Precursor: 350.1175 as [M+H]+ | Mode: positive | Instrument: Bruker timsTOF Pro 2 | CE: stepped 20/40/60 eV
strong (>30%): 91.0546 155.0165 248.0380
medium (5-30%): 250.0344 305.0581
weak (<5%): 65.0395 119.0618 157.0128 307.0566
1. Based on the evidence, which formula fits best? C16H19N3O4S
2. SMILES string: CCNC(=O)CNC(=O)c1ccn(S(=O)(=O)c2ccc(C)cc2)c1
3. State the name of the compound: N-ethyl-2-{[1-(4-methylbenzenesulfonyl)-1H-pyrrol-3-yl]formamido}acetamide
